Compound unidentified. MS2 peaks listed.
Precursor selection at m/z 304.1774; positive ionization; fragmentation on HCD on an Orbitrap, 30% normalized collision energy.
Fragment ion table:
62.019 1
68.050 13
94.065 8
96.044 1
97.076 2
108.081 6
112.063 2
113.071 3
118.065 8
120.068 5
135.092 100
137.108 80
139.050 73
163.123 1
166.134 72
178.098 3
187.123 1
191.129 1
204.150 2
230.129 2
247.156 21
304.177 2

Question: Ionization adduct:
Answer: [M+H]+
Question: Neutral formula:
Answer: C15H21N5O2
Question: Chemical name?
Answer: 3-(4,5-dimethyl-1,3-oxazol-2-yl)-1-methyl-1-{[2-(propan-2-yl)pyrimidin-5-yl]methyl}urea
Question: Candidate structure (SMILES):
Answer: Cc1nc(NC(=O)N(C)Cc2cnc(C(C)C)nc2)oc1C
